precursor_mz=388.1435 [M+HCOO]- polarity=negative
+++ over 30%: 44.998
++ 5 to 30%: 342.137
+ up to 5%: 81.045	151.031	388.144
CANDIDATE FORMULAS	C9H25N7O3S2 (-2.1 ppm), C17H18FN5O2 (+2.5 ppm), C10H26N5O4PS (+2.9 ppm), C17H27ClNO2P (-4.4 ppm); 26 CHNOPSFCl formulas within 5 ppm
FORMULA	C17H18FN5O2
FRAGMENTS	342.137 C17H17FN5O2-; 151.031 C7H4FN2O-; 81.045 C4H5N2-
NAME	N-[1-(4-fluoro-1,3-benzoxazol-2-yl)piperidin-4-yl]-1-methyl-1H-pyrazole-4-carboxamide
SMILES	Cn1cc(C(=O)NC2CCN(c3nc4c(F)cccc4o3)CC2)cn1
INSTRUMENT	Orbitrap ID-X
COLLISION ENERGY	stepped or merged NCE 15/20/60
